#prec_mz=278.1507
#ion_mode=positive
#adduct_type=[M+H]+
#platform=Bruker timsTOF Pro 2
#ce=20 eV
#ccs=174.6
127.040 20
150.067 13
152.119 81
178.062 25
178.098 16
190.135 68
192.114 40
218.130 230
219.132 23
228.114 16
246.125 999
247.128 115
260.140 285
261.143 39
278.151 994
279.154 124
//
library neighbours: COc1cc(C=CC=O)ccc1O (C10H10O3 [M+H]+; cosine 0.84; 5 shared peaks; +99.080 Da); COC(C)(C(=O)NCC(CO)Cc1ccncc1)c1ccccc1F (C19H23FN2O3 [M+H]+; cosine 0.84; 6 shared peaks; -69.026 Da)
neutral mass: 277.1426
formula: C14H19N3O3
groups: ester; amide; methoxy; pyrazole
smiles: COC(=O)C1CC1C(=O)Nc1cc(C2CCCC2)[nH]n1
